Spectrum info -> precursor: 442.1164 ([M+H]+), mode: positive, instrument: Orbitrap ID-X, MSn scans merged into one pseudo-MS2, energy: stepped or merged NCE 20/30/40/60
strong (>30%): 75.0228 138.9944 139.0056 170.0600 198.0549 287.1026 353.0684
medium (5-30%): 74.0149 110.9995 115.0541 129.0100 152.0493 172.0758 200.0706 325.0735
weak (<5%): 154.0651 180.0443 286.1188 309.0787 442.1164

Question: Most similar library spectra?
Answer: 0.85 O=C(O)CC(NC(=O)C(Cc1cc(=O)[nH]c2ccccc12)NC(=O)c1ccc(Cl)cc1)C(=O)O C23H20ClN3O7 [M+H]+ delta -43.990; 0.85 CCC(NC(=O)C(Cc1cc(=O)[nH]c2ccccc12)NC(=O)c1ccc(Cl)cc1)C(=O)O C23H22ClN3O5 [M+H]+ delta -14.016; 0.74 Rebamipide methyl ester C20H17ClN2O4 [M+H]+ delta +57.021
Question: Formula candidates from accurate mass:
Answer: C22H20ClN3O5 (-0.1 ppm), C26H14F3N3O (+0.5 ppm), C10H20ClF4N9O2S (+1.3 ppm), C15H17ClFN9O4 (+3.4 ppm); 132 CHNOPSFCl formulas within 5 ppm
Question: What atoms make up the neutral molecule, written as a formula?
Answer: C22H20ClN3O5
Question: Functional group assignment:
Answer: carboxylic acid, amide, benzene ring, pyridine, aryl chloride
Question: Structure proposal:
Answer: CC(NC(=O)C(Cc1cc(=O)[nH]c2ccccc12)NC(=O)c1ccc(Cl)cc1)C(=O)O
